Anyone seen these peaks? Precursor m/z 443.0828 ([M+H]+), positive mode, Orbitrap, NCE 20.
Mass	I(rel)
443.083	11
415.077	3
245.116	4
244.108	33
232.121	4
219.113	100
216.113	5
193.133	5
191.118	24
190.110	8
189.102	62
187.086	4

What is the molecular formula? C19H19BrN6O2. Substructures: amide, methoxy, aniline nitrogen, benzene ring, piperazine, aryl bromide. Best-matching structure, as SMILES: COc1ccccc1N1CCN(C(=O)c2nnn(-c3ccc(Br)cc3)n2)CC1.
